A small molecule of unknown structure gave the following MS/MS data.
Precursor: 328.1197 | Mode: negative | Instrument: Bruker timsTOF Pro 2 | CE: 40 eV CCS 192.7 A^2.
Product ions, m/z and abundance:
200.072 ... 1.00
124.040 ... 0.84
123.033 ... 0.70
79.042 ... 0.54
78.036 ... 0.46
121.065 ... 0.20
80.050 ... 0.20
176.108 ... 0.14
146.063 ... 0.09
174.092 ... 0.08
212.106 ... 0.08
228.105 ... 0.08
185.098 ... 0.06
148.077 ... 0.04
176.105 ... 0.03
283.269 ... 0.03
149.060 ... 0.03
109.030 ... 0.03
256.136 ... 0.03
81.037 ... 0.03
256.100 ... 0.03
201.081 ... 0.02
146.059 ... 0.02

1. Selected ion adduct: [M-H]-
2. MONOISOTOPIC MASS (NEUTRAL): 329.1263
3. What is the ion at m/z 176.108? C11H14NO-
4. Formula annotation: C18H19NO5
5. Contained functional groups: carboxylic acid; amide; benzene ring; furan
6. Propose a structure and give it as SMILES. Cc1cc(C(=O)NC2CCOc3c2ccc(C)c3C)oc1C(=O)O
7. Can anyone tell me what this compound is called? 5-{[(4S)-7,8-dimethyl-3,4-dihydro-2H-1-benzopyran-4-yl]carbamoyl}-3-methylfuran-2-carboxylic acid
